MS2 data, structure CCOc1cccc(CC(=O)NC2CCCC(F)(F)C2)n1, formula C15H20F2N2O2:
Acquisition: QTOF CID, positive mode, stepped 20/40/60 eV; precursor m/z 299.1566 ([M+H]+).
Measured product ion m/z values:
LARGE (above 30% of base peak) | 136.076 299.157
MEDIUM (5-30%) | 80.050 81.034 99.061 108.045 135.056 136.042 163.087 164.071
SMALL (below 5%) | 77.039 79.055 91.055 93.070 181.097 271.126 279.151
CCS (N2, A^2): 172.6
